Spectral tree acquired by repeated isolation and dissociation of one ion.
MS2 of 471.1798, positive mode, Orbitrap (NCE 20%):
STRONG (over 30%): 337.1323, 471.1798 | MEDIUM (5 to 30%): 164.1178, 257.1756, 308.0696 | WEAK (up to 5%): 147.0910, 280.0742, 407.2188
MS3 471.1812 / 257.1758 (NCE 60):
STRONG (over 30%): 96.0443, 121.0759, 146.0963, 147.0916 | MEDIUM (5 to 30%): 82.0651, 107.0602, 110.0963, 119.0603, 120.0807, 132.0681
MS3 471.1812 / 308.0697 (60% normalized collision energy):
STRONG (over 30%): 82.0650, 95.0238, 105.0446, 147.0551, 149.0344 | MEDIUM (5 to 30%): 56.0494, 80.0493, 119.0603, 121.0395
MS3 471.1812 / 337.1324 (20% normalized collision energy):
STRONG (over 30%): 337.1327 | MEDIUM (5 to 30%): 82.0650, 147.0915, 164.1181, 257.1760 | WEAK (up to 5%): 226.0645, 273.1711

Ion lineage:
C22H27N6O4S+, minus C7H6N2O4S gives C15H21N4+
C22H27N6O4S+, minus C9H13N3 gives C13H14N3O4S+
C22H27N6O4S+, minus C7H6N2O gives C15H21N4O3S+
What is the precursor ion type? [M+H]+. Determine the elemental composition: C22H26N6O4S. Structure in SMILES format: O=C(C1CCN(S(=O)(=O)c2ccc(-c3ccn[nH]3)o2)CC1)N1CCN(c2ccccn2)CC1. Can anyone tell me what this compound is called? 1-(1-{[5-(1H-PYRAZOL-5-YL)FURAN-2-YL]SULFONYL}PIPERIDINE-4-CARBONYL)-4-(PYRIDIN-2-YL)PIPERAZINE.
